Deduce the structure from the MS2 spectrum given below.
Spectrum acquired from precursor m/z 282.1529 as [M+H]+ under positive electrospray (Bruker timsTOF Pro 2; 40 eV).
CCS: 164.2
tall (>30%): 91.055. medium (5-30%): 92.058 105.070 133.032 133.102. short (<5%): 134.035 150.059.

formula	C15H23NO2S
smiles	CC(C)C(NCC1CCS(=O)(=O)C1)c1ccccc1
